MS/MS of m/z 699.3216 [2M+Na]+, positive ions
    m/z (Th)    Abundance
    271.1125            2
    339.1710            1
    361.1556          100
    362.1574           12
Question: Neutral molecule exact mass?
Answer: 338.1664
Question: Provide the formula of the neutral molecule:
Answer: C17H26N2O3S
Question: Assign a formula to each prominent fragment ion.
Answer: 361.1556 C17H26N2NaO3S+
Question: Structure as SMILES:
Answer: CCC(CC)C(=O)Nc1ccc(S(=O)(=O)NC2CCCC2)cc1
Question: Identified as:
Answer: N-[4-(cyclopentylsulfamoyl)phenyl]-2-ethylbutanamide
Question: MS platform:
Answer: Bruker timsTOF Pro 2
Question: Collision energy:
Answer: stepped 20/40/60 eV
Question: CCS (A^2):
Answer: 233.3
